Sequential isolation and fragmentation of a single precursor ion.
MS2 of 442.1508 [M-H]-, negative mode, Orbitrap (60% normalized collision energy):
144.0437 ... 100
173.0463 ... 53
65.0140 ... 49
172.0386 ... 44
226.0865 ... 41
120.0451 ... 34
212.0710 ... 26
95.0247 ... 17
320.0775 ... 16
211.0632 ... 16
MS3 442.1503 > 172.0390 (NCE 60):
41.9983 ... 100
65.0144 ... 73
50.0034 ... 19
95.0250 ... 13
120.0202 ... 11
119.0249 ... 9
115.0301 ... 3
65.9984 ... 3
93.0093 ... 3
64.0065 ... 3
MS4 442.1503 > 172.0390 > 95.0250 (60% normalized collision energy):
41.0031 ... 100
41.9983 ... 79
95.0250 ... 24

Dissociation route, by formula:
C24H20N5O4- -(C16H16NO3)-> C8H4N4O- -(C4HN2)-> C4H3N2O-
{"formula": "C24H21N5O4", "class": "Benzene and substituted derivatives / Diphenylmethanes", "smiles": "COc1ccc(C(NC(=O)c2cnc(-c3cccnn3)[nH]c2=O)c2ccc(OC)cc2)cc1"}
